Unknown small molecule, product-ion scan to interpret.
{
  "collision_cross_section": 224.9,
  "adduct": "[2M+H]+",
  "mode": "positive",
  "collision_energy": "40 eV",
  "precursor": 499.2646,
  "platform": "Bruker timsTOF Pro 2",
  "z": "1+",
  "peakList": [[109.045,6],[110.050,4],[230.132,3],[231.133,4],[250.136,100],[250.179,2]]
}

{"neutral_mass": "249.1277", "fragments": "109.045 C7H6F+", "formula": "C13H16FN3O", "rdbe": "7", "smiles": "CC(C)(C)c1nnc(NCc2ccc(F)cc2)o1"}
